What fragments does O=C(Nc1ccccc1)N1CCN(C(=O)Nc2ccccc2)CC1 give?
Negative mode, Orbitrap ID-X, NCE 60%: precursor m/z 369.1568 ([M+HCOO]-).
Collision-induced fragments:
41.9981 | 135 "CNO-" / 44.9977 | 80 / 81.0453 | 67 "C4H5N2-" / 85.0766 | 45 "C4H9N2-" / 92.0500 | 278 "C6H6N-" / 111.0559 | 47 "C5H7N2O-" /
118.0293 | 408 "C7H4NO-" / 204.1134 | 999 "C11H14N3O-"
